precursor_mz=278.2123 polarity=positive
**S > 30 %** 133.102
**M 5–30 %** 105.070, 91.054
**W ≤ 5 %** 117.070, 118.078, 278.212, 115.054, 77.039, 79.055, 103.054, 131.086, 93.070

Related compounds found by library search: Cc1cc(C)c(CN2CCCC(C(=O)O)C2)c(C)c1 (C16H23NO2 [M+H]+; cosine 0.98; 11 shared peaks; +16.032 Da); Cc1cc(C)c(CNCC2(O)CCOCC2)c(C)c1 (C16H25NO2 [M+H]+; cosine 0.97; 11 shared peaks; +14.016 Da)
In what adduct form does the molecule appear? [M+H]+
What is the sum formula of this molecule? C17H27NO2
Any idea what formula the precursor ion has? C17H28NO2+
Is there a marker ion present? 91.054 = benzyl/tropylium, 77.039 = phenyl
Count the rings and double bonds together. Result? 5
Functional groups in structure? alcohol; secondary amine; benzene ring
Deduced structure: Cc1cc(C)c(CNCC2(CO)CCOCC2)c(C)c1
Identified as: [4-({[(2,4,6-trimethylphenyl)methyl]amino}methyl)oxan-4-yl]methanol
Which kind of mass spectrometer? Bruker timsTOF Pro 2
Energy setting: 20/40/60 eV combined
CCS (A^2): 170.0
